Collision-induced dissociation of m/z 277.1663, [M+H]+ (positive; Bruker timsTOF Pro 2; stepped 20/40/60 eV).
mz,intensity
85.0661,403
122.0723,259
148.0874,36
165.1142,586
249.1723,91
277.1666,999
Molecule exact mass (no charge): 276.1586. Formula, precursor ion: C14H21N4O2+. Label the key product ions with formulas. 249.1723 C13H21N4O+; 165.1142 C8H13N4+; 148.0874 C8H10N3+; 122.0723 C6H8N3+; 85.0661 C5H9O+. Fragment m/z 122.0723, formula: C6H8N3+. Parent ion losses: CO (carbon monoxide) to 249.1723. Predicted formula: C14H20N4O2. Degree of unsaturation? 7. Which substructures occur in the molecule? amide; aniline nitrogen; piperazine; pyrimidine. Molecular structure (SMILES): O=C(C1CCCCO1)N1CCN(c2ncccn2)CC1.
